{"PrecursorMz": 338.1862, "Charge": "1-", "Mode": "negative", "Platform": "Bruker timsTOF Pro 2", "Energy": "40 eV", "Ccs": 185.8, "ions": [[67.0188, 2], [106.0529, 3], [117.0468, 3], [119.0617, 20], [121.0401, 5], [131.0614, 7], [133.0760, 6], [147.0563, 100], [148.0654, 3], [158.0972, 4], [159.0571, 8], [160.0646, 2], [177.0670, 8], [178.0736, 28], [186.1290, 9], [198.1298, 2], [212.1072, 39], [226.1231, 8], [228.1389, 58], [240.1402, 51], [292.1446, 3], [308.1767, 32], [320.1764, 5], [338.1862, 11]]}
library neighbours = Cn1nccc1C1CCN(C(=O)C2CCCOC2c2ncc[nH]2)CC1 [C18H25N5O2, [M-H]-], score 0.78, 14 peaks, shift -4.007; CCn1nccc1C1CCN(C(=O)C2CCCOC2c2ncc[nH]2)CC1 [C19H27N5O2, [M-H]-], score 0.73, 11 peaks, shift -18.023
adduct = [M-H]-
candidate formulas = C13H22FN9O (+1.0 ppm), C17H29ClF3N (-1.7 ppm), C20H25N3O2 (-3.5 ppm), C17H26FN3O3 (-6.9 ppm), C19H30ClNO2 (-8.9 ppm); 27 CHNOPSFCl formulas within 10 ppm
formula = C20H25N3O2
fragments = 240.1402 C16H18NO-; 228.1389 C15H18NO-; 147.0563 C8H7N2O-
smiles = CC1(C)CN(C(=O)C2CCCOC2c2ncc[nH]2)Cc2ccccc21
